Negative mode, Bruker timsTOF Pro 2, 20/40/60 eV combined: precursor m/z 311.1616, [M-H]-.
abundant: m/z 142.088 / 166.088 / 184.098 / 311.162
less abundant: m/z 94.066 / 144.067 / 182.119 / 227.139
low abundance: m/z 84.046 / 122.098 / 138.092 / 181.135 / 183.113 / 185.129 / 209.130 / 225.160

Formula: C15H24N2O5
Smiles: CC(=O)NC(C(=O)N1CCOC(CC(=O)O)C1)C1CCCC1
